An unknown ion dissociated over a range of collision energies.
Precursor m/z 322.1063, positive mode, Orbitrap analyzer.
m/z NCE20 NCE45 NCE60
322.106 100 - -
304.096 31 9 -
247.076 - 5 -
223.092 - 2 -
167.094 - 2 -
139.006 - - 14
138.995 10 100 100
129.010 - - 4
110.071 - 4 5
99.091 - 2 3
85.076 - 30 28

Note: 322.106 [C14H17ClN5O2+] is the top peak at low CE, replaced by 138.995 [C7H4ClO+] once the energy is high.
Adduct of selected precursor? [M+H]+
Fragment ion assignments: 304.096 C14H15ClN5O+, 138.995 C7H4ClO+
Anyone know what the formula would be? C14H16ClN5O2
Structure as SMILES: COc1nc(CNC(=O)c2ccccc2Cl)nc(N(C)C)n1
